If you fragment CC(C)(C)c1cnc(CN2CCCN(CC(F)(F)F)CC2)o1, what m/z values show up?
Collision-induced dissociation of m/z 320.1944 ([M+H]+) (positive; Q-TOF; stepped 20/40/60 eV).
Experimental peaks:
	x=70.066, i=3, ann=C4H8N+
	x=82.066, i=4, ann=C5H8N+
	x=83.011, i=4, ann=C2H2F3+
	x=84.082, i=5, ann=C5H10N+
	x=96.081, i=12, ann=C6H10N+
	x=110.021, i=17, ann=C3H3F3N+
	x=126.052, i=4, ann=C4H7F3N+
	x=138.092, i=10, ann=C8H12NO+
	x=152.069, i=11, ann=C6H9F3N+
	x=164.069, i=6, ann=C7H9F3N+
	x=195.111, i=67, ann=C8H14F3N2+
	x=320.195, i=100, ann=C15H25F3N3O+
CCS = 174.2
